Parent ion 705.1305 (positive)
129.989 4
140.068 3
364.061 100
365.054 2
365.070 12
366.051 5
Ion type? [2M+Na]+. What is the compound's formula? C13H15F4NO3S. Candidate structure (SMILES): O=S(=O)(c1cc(F)ccc1N1CCCC(CO)C1)C(F)(F)F. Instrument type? Bruker timsTOF Pro 2. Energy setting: 60 eV. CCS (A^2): 229.5.
